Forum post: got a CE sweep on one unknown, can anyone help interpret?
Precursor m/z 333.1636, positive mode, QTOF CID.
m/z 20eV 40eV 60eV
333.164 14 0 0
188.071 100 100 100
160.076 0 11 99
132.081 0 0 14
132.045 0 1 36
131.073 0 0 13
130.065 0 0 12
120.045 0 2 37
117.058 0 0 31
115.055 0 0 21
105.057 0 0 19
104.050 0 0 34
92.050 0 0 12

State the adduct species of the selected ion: [M+H]+. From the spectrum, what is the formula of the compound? C18H24N2O2S. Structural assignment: CC1(C)CCN(C(=O)c2ccc(N3CCCC3=O)cc2)CCS1.
